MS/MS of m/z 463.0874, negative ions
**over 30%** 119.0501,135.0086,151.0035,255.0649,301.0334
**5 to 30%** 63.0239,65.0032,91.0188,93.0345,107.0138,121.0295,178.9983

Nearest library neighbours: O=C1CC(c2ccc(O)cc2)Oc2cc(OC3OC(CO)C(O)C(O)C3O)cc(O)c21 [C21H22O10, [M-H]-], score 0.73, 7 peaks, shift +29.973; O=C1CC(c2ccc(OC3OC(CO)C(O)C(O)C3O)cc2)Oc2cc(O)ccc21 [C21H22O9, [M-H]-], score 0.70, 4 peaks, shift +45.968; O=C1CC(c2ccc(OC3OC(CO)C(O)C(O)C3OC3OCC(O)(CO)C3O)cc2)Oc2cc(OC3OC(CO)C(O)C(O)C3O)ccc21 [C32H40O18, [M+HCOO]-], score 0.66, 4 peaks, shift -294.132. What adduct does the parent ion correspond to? [M-H]-. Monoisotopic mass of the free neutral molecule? 464.0955. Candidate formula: C21H20O12. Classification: Flavonoid glycosides. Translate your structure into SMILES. O=c1c(O)c(-c2ccc(OC3OC(CO)C(O)C(O)C3O)c(O)c2)oc2cc(O)cc(O)c12. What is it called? Spiraeoside. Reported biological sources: Allium cepa, Filipendula ulmaria, Pseudognaphalium affine, Filipendula vulgaris and others. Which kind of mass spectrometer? Orbitrap ID-X, MSn scans merged into one pseudo-MS2. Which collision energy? stepped or merged NCE 20/30/40/60.
